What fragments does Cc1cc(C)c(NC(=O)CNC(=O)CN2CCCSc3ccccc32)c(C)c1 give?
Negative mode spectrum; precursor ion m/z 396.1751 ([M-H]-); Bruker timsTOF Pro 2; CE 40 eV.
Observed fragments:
peaks <- data.frame(productMz = c(191.1194, 173.1096, 164.0551, 136.0233, 134.0982),
  intensity = c(999, 222, 29, 31, 174),
  assignment = c("C11H15N2O-", "C11H13N2-", "C9H10NS-", "C7H6NS-", "C9H12N-"))
CCS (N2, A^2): 199.9
